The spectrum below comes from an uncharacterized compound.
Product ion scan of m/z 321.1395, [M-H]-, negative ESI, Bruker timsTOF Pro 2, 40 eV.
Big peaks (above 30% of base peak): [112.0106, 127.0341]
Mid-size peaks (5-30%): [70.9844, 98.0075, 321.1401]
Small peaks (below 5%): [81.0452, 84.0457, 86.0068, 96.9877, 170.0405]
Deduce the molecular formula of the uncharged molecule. C15H22N4O2S. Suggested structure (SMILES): CNc1snc(C)c1C(=O)NC1CCN(C(=O)C2CC2)CC1.
